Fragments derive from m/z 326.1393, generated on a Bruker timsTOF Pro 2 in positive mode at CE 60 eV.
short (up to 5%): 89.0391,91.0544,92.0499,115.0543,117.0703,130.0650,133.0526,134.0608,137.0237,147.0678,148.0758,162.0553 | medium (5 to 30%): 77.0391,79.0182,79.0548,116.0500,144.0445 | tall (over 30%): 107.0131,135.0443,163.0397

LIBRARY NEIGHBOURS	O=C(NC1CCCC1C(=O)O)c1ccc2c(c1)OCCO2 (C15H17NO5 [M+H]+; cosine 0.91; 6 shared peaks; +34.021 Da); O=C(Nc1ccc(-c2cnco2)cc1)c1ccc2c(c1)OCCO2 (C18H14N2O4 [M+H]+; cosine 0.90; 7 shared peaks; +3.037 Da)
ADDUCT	[M+H]+
FORMULA	C19H19NO4
FRAGMENTS	163.0397 C9H7O3+; 144.0445 C9H6NO+; 135.0443 C8H7O2+; 116.0500 C8H6N+; 107.0131 C6H3O2+; 79.0548 C6H7+; 79.0182 C5H3O+; 77.0391 C6H5+
SMILES	C1COc2ccc(C(=O)N3CCC(C)c4cccc(O)c43)cc2O1
NAME	1-(2,3-dihydro-1,4-benzodioxine-6-carbonyl)-4-methyl-1,2,3,4-tetrahydroquinolin-8-ol
